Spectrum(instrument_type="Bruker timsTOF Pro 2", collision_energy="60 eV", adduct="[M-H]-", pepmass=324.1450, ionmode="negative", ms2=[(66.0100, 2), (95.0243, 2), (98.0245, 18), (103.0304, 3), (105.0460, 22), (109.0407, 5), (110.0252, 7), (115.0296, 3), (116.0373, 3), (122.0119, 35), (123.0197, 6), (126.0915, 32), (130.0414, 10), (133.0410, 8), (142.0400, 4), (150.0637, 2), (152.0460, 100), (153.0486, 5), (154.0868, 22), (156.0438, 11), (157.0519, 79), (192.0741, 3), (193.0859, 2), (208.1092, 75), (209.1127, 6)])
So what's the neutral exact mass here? 325.1539. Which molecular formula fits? C17H19N5O2. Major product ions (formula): 208.1092 C10H14N3O2-, 157.0519 C8H5N4-, 152.0460 C6H6N3O2-, 126.0915 C7H12NO-, 123.0197 C5H3N2O2-, 115.0296 C7H3N2-, 109.0407 C5H5N2O-. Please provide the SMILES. CC(C)(C)N1CC(c2nc(-c3nccc4[nH]ccc34)no2)CC1=O. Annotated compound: 1-tert-butyl-4-(3-{1H-pyrrolo[3,2-c]pyridin-4-yl}-1,2,4-oxadiazol-5-yl)pyrrolidin-2-one.
